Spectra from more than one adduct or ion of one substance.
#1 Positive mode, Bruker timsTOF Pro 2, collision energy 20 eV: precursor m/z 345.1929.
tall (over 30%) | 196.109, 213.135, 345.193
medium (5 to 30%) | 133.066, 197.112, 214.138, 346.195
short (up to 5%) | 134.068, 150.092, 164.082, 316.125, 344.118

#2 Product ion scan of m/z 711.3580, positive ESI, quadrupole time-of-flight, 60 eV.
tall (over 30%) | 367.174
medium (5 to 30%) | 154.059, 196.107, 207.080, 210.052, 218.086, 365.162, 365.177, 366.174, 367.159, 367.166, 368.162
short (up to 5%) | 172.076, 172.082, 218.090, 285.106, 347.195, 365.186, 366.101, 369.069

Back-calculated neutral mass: 344.1856 from 345.1929 as [M+H]+; 344.1844 from 711.3580 as [2M+Na]+.
1. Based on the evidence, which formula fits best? C18H24N4O3
2. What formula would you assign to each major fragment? from the [M+H]+ precursor, 213.135 C9H17N4O2+; 196.109 C9H14N3O2+; 133.066 C9H9O+
3. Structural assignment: COCCn1nc(C)c(NC(=O)NC2c3ccccc3CC2O)c1C
